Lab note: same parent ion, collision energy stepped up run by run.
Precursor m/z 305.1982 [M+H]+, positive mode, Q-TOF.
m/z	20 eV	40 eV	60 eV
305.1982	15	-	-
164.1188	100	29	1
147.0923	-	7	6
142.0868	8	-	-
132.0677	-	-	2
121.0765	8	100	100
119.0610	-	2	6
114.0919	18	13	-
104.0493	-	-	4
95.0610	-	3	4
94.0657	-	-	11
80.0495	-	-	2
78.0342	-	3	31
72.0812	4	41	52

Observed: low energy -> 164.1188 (C9H14N3+) base peak; high energy -> 121.0765 (C7H9N2+) base peak.
{"formula": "C16H24N4O2", "smiles": "CC(=O)NC(C(=O)N1CCN(c2ccccn2)CC1)C(C)C"}
